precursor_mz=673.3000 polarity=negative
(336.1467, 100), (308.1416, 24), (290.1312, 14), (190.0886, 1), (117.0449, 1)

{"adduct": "[2M-H]-", "formula": "C18H19N5O2", "precursor_ion": "C36H37N10O4-", "smiles": "CC(C)(C)c1ccc(O)c(NC(=O)c2cccc(-n3cnnn3)c2)c1", "instrument": "Bruker timsTOF Pro 2", "collision_energy": "40 eV", "ccs": "254.6"}
